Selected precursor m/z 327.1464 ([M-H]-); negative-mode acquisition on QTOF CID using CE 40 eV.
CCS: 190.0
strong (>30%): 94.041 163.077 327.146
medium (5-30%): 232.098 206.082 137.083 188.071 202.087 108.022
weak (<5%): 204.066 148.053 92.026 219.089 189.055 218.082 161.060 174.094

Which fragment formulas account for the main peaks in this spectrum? 232.098 C13H14NO3-, 206.082 C11H12NO3-, 163.077 C10H11O2-, 137.083 C6H9N4-, 94.041 C4H4N3-. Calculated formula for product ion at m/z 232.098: C13H14NO3-. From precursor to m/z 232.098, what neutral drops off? C4H5N3. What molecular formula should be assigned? C17H20N4O3. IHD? 10. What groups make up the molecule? amide; phenol; aniline nitrogen; benzene ring; pyrimidine. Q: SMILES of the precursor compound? CC1(C)Cc2ccc(C(=O)NCCNc3ncccn3)c(O)c2O1.
